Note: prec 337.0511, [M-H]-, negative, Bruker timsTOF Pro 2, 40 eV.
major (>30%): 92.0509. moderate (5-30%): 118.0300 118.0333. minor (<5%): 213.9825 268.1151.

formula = C16H16Cl2N2O2
precursor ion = C16H15Cl2N2O2-
fragments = 213.9825 C9H6Cl2NO-, 118.0300 C7H4NO-, 92.0509 C6H6N-
smiles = O=C(Cc1cccnc1)N(CCO)Cc1ccc(Cl)c(Cl)c1
